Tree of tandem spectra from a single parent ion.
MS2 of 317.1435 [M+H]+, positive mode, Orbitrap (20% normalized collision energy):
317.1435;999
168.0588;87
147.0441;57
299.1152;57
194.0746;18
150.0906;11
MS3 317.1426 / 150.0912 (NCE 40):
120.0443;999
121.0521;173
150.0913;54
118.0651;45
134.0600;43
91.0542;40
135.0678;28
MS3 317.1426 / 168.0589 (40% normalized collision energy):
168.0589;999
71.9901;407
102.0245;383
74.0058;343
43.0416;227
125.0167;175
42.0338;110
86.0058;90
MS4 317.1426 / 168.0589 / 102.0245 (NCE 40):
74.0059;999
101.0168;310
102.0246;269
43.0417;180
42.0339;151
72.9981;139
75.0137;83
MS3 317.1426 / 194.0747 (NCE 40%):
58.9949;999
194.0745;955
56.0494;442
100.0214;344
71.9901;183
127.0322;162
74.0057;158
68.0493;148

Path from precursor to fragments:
C16H21N4OS+, minus C7H9N3S gives C9H12NO+
C16H21N4OS+, minus C9H11NO gives C7H10N3S+
C16H21N4OS+, minus C7H9NO gives C9H12N3S+
FORMULA: C16H20N4OS
SMILES: COc1ccccc1N1CCN(c2nnc(C3CC3)s2)CC1
